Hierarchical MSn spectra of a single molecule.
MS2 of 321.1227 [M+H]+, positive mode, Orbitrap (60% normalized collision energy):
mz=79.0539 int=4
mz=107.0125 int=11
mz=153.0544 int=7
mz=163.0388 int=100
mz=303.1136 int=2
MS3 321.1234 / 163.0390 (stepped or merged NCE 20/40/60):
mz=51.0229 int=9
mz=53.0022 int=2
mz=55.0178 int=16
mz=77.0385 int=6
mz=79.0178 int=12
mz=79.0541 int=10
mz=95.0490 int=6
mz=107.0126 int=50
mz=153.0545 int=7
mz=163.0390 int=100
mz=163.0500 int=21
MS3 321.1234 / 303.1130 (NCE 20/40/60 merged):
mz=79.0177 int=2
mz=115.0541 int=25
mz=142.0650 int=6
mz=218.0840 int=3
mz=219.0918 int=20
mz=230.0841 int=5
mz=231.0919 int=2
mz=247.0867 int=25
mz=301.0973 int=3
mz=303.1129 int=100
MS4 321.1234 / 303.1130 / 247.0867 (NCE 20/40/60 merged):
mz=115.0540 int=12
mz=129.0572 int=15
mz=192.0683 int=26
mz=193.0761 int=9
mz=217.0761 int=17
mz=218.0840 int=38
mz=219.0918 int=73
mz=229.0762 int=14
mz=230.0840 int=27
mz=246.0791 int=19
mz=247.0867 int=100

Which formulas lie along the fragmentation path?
C19H17N2O3+, minus C10H10N2 gives C9H7O3+
C19H17N2O3+, minus H2O gives C19H15N2O2+, minus C3H4O gives C16H11N2O+
formula: C19H16N2O3
name: N-(2-methylquinolin-8-yl)-2,3-dihydro-1,4-benzodioxine-6-carboxamide
smiles: Cc1ccc2cccc(NC(=O)c3ccc4c(c3)OCCO4)c2n1
